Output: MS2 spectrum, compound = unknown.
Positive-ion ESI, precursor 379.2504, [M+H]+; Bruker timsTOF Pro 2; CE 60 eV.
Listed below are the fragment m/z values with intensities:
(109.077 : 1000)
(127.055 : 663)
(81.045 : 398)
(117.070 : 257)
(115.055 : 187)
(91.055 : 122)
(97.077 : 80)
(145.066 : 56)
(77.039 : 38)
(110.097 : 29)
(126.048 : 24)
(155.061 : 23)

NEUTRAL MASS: 378.2420
FORMULA: C23H30N4O
RDBE: 11
GROUPS: amide; secondary amine; benzene ring; piperidine; imidazole
SMILES: O=C(C1CC1c1ccccc1)N(Cc1nccn1CC)C1CC12CCNCC2
NAME: N-{6-azaspiro[2.5]octan-1-yl}-N-[(1-ethyl-1H-imidazol-2-yl)methyl]-2-phenylcyclopropane-1-carboxamide
